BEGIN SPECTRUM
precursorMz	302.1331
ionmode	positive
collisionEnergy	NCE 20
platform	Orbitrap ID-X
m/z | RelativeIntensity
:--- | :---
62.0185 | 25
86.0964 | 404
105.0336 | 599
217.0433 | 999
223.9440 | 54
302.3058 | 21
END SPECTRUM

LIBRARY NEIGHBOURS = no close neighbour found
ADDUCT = [M+H]+
NEUTRAL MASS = 301.1249
CANDIDATE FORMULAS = C12H22ClF2NO3 (+0.7 ppm), C21H16FN (-2.8 ppm), C10H18F3N3O4 (+2.9 ppm), C16H19N3OS (+3.1 ppm); 13 CHNOPSFCl formulas within 5 ppm
FORMULA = C16H19N3OS
SMILES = O=C(Nc1ncc(CN2CCCCC2)s1)c1ccccc1
